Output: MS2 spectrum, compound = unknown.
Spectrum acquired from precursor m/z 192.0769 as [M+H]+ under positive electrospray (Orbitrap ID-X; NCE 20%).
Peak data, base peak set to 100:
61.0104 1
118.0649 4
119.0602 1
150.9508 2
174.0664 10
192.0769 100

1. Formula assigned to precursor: C9H10N3O2+
2. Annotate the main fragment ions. 174.0664 C9H8N3O+
3. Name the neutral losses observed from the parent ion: H2O (water) to 174.0664
4. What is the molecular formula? C9H9N3O2
5. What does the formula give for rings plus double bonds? 7
6. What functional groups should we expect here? carboxylic acid, pyrazole
7. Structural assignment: Cn1cccc1-c1cc(C(=O)O)[nH]n1
8. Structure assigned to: 3-(1-methyl-1H-pyrrol-2-yl)-1H-pyrazole-5-carboxylic acid
